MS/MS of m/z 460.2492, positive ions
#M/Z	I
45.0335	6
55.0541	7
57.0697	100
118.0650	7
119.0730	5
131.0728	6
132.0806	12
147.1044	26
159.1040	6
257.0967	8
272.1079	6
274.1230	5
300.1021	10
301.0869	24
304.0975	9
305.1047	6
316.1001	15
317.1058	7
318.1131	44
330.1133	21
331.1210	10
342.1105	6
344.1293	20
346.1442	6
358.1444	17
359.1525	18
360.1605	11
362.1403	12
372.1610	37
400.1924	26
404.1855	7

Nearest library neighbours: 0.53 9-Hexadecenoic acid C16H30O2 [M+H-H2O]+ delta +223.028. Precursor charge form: [M+H]+. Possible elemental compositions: C17H36F3N7S2 (-1.4 ppm), C16H39Cl2N9S (-1.5 ppm), C29H33NO4 (+2.1 ppm); 55 CHNOPSFCl formulas within 5 ppm. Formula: C29H33NO4. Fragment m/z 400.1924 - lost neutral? C3H8O. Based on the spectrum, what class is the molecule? Terphenyls. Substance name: Trifarotene. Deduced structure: c1(OCCO)ccc(-c2ccc(C(=O)O)cc2)cc1-c1ccc(N2CCCC2)c(C(C)(C)C)c1. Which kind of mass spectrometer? Orbitrap ID-X. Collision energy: NCE 60%.
